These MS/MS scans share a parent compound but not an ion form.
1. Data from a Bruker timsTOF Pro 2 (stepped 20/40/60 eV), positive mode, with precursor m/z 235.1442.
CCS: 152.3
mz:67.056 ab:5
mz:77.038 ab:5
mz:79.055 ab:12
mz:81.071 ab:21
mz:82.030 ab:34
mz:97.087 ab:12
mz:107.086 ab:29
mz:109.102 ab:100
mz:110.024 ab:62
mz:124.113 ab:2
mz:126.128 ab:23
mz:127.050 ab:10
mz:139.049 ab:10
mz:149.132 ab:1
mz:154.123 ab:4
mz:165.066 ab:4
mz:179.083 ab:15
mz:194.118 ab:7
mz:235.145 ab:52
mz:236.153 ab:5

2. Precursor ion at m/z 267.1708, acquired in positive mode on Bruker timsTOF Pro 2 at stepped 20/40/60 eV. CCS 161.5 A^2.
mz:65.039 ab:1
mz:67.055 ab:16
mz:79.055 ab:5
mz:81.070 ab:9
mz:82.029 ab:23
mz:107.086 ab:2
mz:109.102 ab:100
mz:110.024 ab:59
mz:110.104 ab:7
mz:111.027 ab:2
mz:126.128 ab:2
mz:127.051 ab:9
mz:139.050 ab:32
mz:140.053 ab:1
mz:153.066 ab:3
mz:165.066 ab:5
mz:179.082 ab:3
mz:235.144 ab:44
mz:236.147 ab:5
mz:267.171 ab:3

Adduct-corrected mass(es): 266.1631 from 235.1442 as [M+H-CH3OH]+, 266.1635 from 267.1708 as [M+H]+.
Which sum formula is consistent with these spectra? C14H22N2O3. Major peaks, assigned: from the [M+H]+ precursor, 235.144 C13H19N2O2+; 139.050 C6H7N2O2+; 110.024 C5H4NO2+; 109.102 C8H13+; 82.029 C4H4NO+. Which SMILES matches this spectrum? C1CCC(CCC)(COC)N1C(=O)c1cc(C)no1.
